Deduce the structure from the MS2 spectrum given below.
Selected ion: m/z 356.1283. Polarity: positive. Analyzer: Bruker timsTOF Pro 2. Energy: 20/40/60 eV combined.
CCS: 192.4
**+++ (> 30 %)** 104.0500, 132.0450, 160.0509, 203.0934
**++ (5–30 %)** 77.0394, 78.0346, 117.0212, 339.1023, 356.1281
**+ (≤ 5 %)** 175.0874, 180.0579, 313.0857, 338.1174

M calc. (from [M+H]+): 356.1283 - 1.0073 = 355.1210 Da
Elemental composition C18H18ClN5O (+2.9 ppm, RDBE 12), picked from 81 formulas within 10 ppm.
Given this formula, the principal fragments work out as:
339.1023 C18H16ClN4O+, loss of ammonia (H3N)
203.0934 C10H11N4O+, loss of C8H8ClN
160.0509 C8H6N3O+, loss of C10H13ClN2
132.0450 C8H6NO+, loss of C10H13ClN4
104.0500 C7H6N+, loss of C11H13ClN4O
77.0394 C6H5+, loss of C12H14ClN5O; phenyl
Substructure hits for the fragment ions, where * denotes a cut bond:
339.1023 *CCN(C(=O)c1ccc2nnn(C)c2c1)C(C*)c1cccc(Cl)c1
203.0934 *CCN(*)C(=O)c1ccc2nnn(C)c2c1
160.0509 *C(=O)c1ccc2nnn(C)c2c1
77.0394 *c1cccc(*)c1
Spectrum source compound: N1CCN(C(=O)c2ccc3nnn(C)c3c2)C(c2cccc(Cl)c2)C1, C18H18ClN5O.
